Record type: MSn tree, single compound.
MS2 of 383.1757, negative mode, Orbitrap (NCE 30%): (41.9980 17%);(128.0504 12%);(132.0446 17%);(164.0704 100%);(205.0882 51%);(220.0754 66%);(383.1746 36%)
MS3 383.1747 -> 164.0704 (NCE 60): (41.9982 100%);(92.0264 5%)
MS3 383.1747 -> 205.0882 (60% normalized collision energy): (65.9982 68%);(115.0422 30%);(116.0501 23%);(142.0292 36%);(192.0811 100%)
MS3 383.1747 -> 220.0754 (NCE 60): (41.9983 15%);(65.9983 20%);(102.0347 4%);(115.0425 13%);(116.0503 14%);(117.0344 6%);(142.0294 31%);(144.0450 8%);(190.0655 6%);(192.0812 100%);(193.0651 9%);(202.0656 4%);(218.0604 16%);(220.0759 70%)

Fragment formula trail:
C25H23N2O2- -(C10H12NO2)-> C15H11N-
C25H23N2O2- -(C10H13NO)-> C15H10NO-
1. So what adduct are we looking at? [M-H]-
2. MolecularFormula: C25H24N2O2
3. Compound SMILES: c1cccc(C(CNC(=O)c2ccc(OCC)cc2)c2c[nH]c3ccccc23)c1
